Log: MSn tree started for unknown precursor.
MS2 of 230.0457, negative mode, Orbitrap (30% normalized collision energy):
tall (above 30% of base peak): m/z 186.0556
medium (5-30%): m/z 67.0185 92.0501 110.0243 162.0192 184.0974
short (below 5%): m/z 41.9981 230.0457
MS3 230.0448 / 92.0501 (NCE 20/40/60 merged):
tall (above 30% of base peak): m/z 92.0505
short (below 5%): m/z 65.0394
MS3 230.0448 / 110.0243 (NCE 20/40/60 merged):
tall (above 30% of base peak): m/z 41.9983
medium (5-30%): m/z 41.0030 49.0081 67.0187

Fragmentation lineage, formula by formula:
C12H8NO4-, minus C6H2O4 gives C6H6N-
C12H8NO4-, minus C7H4O2 gives C5H4NO2-
Ion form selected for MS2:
[M-H]-
Deduce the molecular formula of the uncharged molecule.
C12H9NO4
Inferred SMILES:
c1(C(=O)Nc2cccc(C(=O)O)c2)ccco1
Q: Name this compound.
3-(furan-2-amido)benzoic acid
